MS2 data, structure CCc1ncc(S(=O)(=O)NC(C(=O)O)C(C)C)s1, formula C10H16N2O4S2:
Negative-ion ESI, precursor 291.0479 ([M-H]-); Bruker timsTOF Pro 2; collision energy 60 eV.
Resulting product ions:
- s (over 30%): 77.966 [NO2S-]
- m (5 to 30%): 112.022 [C5H6NS-]
- w (up to 5%): 190.996 [C5H7N2O2S2-]
CCS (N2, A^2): 161.8
